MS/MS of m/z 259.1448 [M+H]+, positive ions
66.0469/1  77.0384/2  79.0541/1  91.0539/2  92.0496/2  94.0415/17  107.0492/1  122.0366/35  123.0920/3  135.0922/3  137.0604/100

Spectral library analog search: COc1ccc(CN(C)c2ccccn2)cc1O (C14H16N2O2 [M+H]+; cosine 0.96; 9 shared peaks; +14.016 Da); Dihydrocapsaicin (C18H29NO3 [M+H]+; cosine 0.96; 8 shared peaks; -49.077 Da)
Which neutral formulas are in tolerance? C10H21F3N2S (-0.9 ppm), C7H20ClFN6O (+1.6 ppm), C15H18N2O2 (+2.7 ppm), C9H20F2N2O4 (-6.2 ppm), C10H18F4N2O (+7.7 ppm); 13 CHNOPSFCl formulas within 10 ppm
Write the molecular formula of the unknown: C15H18N2O2
What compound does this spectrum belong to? 2-methoxy-5-{[methyl(6-methylpyridin-2-yl)amino]methyl}phenol
Top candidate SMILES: COc1ccc(CN(C)c2cccc(C)n2)cc1O
MS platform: Bruker timsTOF Pro 2
Energy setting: 40 eV
Collision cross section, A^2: 156.2
